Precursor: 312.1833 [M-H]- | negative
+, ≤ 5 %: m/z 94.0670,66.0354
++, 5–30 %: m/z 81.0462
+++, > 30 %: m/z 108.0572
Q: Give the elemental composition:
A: C17H23N5O
Q: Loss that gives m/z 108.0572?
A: C12H16N2O
Q: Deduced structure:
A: Cc1cc(C)c(C(=O)N2CCCC2Cn2cc(C3CC3)nn2)[nH]1
Q: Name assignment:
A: 4-cyclopropyl-1-{[(2S)-1-(3,5-dimethyl-1H-pyrrole-2-carbonyl)pyrrolidin-2-yl]methyl}-1H-1,2,3-triazole
Q: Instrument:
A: Bruker timsTOF Pro 2
Q: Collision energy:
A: 60 eV
Q: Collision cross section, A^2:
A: 178.7
